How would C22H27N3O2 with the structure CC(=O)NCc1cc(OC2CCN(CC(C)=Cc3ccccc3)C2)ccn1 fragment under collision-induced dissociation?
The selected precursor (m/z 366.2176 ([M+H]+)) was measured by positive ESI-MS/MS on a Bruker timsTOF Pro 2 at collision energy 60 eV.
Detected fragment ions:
#m/e  Intensity
131.086  46.8
129.070  16.9
128.063  4.7
125.071  2.6
116.062  21.6
115.055  11.1
108.045  4.2
103.055  2.6
91.055  100.0
